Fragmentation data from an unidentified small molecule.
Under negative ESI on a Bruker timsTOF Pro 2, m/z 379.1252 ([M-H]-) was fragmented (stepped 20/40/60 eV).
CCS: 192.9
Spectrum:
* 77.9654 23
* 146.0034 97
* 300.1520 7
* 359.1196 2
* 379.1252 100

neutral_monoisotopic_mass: 380.1318
What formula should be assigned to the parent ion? C17H20FN4O3S-
Major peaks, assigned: 300.1520 C17H19FN3O-; 146.0034 C3H4N3O2S-; 77.9654 NO2S-
Note: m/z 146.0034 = C3H4N3O2S-
Which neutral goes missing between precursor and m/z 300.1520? HNO2S
So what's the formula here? C17H21FN4O3S
What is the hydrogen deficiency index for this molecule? 9
What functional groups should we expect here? amide; sulfonamide; benzene ring; pyrazole; aryl fluoride
Write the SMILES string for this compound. NS(=O)(=O)c1cnn(CCC(=O)NC(c2ccc(F)cc2)C2CCC2)c1
